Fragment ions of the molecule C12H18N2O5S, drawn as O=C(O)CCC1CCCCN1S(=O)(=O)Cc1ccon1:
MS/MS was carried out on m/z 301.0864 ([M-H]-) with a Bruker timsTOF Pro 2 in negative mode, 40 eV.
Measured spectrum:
79.957=8 O3S- / 101.965=3 / 110.097=7 C7H12N- / 138.092=12 C8H12NO- / 156.103=100 C8H14NO2- / 166.123=4 / 179.119=5 / 221.129=2
